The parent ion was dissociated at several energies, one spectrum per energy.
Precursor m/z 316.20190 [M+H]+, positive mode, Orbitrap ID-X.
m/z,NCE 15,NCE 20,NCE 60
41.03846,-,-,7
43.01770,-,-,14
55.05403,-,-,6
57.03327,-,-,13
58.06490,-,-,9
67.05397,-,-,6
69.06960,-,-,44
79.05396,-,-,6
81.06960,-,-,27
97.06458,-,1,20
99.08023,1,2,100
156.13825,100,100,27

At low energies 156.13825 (C9H18NO+) dominates the spectrum; 99.08023 (C6H11O+) does so at high energies.
Formula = C18H25N3O2
Smiles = Cc1cccc(-c2nnc(C(C)N(C)CC3CCOCC3)o2)c1
